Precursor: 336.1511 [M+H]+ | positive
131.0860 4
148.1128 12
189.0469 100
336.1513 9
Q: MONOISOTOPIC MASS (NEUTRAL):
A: 335.1434
Q: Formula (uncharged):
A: C20H18FN3O
Q: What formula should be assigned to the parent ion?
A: C20H19FN3O+
Q: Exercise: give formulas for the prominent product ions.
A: 189.0469 C10H6FN2O+; 131.0860 C10H11+
Q: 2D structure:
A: O=C(NC1CC1Cc1ccccc1)c1c[nH]nc1-c1ccc(F)cc1
Q: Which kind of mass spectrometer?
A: Bruker timsTOF Pro 2
Q: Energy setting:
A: 20 eV
Q: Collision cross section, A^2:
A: 178.6
